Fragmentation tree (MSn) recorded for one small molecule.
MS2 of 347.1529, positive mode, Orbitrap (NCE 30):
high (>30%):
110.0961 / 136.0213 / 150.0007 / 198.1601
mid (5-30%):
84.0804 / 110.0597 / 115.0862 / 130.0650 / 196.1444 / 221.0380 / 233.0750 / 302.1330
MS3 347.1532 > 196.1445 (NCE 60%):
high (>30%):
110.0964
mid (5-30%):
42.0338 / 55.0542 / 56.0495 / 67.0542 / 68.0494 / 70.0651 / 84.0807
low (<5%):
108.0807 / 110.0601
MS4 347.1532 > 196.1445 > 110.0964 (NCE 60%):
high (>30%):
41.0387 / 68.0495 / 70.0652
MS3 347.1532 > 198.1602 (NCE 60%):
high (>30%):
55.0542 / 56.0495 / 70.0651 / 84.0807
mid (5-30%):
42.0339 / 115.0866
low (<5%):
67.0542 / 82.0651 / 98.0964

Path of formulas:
C17H23N4O2S+ -(C7H5NOS)-> C10H18N3O+ -(C3H6N2O)-> C7H12N+
C17H23N4O2S+ -(C7H3NOS)-> C10H20N3O+
Adduct: [M+H]+
Formula: C17H22N4O2S
Name: 1-(1-{6H-thieno[2,3-b]pyrrole-5-carbonyl}piperidin-4-yl)pyrrolidine-2-carboxamide
Smiles: NC(=O)C1CCCN1C1CCN(C(=O)c2cc3ccsc3[nH]2)CC1
